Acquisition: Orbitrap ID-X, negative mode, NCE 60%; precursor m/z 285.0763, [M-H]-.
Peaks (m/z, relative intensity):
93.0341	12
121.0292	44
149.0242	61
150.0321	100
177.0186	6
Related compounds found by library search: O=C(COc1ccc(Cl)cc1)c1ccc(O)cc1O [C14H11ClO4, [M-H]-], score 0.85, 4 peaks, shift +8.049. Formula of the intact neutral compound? C16H14O5. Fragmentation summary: 177.0186 C9H5O4-; 150.0321 C8H6O3-; 149.0242 C8H5O3-; 121.0292 C7H5O2-; 93.0341 C6H5O-. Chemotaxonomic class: Linear 1,3-diarylpropanoids / Chalcones and dihydrochalcones. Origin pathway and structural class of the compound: Shikimates and Phenylpropanoids / Flavonoids. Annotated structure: COc1c(C=CC(=O)c2ccc(O)cc2)ccc(O)c1O. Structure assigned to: Licochalcone B. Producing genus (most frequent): Glycyrrhiza.
